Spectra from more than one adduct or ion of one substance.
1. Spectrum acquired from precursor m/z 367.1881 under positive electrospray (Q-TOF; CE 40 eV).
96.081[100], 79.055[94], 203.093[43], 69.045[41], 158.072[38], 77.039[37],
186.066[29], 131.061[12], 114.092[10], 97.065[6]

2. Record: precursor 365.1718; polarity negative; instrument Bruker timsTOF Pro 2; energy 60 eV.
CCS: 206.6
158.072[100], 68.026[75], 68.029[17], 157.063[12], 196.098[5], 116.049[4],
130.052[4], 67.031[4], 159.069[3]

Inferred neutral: 366.1808 from 367.1881 as [M+H]+, 366.1791 from 365.1718 as [M-H]-
What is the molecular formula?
C19H22N6O2
Major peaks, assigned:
from the [M+H]+ precursor, 203.093 C10H11N4O+; 158.072 C9H8N3+; 96.081 C6H10N+; 79.055 C6H7+; 69.045 C3H5N2+
Please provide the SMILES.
O=C(Cc1ccc(-n2cnnc2)cc1)NC1CC(Cn2cccn2)CC1O
